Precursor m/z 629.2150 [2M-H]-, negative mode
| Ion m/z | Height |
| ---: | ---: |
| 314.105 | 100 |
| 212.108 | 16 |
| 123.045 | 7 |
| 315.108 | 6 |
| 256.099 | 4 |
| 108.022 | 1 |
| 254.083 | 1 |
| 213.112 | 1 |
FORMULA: C17H17NO5
RDBE: 10
SMILES: c1(OCC(=O)NCc2cccc(C(=O)O)c2)cccc(OC)c1
NAME: 3-{[2-(3-methoxyphenoxy)acetamido]methyl}benzoic acid
INSTRUMENT: Bruker timsTOF Pro 2
COLLISION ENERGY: stepped 20/40/60 eV
CCS: 239.9
